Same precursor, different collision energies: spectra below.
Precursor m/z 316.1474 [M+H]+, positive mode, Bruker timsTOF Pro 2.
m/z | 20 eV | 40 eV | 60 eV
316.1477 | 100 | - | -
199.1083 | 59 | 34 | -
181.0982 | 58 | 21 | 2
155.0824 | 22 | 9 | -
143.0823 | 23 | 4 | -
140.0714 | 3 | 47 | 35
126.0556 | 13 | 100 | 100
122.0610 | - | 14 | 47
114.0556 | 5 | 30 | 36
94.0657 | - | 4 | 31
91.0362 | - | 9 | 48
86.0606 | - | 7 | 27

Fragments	143.0823 C6H11N2O2+, 114.0556 C5H8NO2+, 94.0657 C6H8N+, 91.0362 C4H5F2+, 86.0606 C4H8NO+
Formula	C14H19F2N3O3
Smiles	CNC(=O)C1CC(=O)N(C2CN(C(=O)C3CC(F)(F)C3)C2)C1
